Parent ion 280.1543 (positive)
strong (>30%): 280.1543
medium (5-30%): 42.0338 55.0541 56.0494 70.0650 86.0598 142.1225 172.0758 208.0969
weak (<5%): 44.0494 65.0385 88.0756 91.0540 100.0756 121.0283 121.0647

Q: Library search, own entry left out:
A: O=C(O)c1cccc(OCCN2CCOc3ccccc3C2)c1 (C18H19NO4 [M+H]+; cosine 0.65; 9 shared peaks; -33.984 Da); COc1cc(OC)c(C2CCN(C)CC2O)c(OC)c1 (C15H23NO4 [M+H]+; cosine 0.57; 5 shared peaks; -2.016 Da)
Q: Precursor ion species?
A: [M+H]+
Q: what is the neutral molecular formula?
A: C15H21NO4
Q: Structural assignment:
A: CCC1COCCN1CCOc1cccc(C(=O)O)c1
Q: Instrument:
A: Orbitrap ID-X, MSn scans merged into one pseudo-MS2
Q: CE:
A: NCE 20/40/45/60 merged
